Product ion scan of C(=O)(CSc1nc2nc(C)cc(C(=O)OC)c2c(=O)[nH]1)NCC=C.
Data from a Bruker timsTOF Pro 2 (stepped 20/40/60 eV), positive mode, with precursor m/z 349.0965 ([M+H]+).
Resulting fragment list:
90.0349 97
117.0446 42
146.0247 161
149.0173 51
173.0347 85
177.0134 41
205.0077 79
205.0612 76
232.0178 792
235.0166 151
260.0130 335
292.0385 999
